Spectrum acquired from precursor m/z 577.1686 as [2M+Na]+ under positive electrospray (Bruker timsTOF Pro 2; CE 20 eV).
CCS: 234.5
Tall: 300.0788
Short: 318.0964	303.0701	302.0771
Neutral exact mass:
277.0885
Elemental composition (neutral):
C13H15N3O2S
